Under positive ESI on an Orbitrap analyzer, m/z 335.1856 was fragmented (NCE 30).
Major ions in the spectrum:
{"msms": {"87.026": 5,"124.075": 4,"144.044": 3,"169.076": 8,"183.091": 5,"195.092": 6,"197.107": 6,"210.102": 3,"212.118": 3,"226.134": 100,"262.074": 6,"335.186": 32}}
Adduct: [M+H]+
Formula: C20H22N4O
Name: 2-{1-[(5-cyclopropyl-1,2-oxazol-3-yl)methyl]piperidin-4-yl}-1,8-naphthyridine
Smiles: c1cnc2nc(C3CCN(Cc4cc(C5CC5)on4)CC3)ccc2c1
